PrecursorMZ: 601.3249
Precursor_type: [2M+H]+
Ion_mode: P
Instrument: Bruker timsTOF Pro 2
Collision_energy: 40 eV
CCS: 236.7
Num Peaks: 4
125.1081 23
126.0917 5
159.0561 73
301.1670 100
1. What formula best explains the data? C16H20N4O2
2. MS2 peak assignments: 301.1670 C16H21N4O2+, 159.0561 C9H7N2O+, 125.1081 C7H13N2+
3. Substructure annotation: amide, lactam, benzene ring, imidazole
4. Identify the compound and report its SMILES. CC(CN1CCCC1=O)NC(=O)c1ccc2c(c1)ncn2C
